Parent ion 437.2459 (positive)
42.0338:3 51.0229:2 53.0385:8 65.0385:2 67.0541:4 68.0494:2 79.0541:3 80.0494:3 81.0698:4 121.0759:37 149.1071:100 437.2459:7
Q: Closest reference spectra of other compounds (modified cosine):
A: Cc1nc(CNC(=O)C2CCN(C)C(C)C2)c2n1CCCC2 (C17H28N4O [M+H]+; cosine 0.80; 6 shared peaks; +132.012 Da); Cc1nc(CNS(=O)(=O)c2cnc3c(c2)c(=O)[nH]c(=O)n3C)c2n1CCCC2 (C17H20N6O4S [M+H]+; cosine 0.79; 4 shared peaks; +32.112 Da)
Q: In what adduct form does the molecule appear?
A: [M+H]+
Q: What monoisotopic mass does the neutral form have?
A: 436.2387
Q: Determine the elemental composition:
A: C24H29FN6O
Q: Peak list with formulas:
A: 149.1071 C9H13N2+, 121.0759 C7H9N2+, 81.0698 C6H9+, 67.0541 C5H7+, 53.0385 C4H5+
Q: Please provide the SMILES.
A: COc1ccc(-c2ncnc(N3CCN(Cc4c5c(nn4C)CCCC5)CC3)c2F)cc1
Q: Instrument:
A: Orbitrap ID-X, MSn scans merged into one pseudo-MS2
Q: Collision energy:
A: merged NCE 20/30/40/60
